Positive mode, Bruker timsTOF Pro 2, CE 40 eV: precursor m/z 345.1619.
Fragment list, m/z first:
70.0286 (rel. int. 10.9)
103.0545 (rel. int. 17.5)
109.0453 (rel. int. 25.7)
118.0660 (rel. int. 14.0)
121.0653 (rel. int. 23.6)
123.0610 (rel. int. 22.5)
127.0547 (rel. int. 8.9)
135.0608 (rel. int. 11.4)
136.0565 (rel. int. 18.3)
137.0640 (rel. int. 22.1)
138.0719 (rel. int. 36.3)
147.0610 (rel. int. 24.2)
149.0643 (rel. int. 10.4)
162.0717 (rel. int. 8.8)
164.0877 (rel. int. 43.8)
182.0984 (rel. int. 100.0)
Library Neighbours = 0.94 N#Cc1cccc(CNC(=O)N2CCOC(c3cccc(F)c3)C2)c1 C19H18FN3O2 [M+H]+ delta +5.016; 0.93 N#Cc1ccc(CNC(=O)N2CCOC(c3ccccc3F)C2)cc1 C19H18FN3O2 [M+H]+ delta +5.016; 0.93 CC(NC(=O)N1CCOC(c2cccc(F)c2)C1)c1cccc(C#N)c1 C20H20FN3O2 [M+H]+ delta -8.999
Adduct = [M+H]+
Candidate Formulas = C12H27ClFN4O2P (+0.6 ppm), C20H25O3P (+1.4 ppm), C10H23F2N6O3P (+2.6 ppm), C19H21FN2O3 (+2.9 ppm), C12H24N8S2 (-5.6 ppm); 62 CHNOPSFCl formulas within 10 ppm
Formula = C19H21FN2O3
Precursor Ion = C19H22FN2O3+
Fragments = 182.0984 C10H13FNO+, 164.0877 C10H11FN+, 147.0610 C10H8F+, 138.0719 C8H9FN+, 137.0640 C8H8FN+, 123.0610 C8H8F+, 121.0653 C8H9O+, 109.0453 C7H6F+
Groups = phenol, urea, benzene ring, morpholine, aryl fluoride
Smiles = O=C(NCCc1cccc(O)c1)N1CCOC(c2cccc(F)c2)C1
